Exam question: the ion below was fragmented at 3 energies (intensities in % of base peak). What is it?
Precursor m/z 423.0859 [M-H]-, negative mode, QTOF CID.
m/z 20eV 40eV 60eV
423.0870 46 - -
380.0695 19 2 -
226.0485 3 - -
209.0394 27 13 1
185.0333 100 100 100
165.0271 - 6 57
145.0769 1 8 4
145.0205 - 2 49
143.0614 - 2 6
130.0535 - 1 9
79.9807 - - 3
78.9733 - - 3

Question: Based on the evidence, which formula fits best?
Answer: C17H15F3N6O2S
Question: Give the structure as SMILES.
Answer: c1(-n2nnnc2CN2CCc3cc(S(N)(=O)=O)ccc32)ccc(C(F)(F)F)cc1
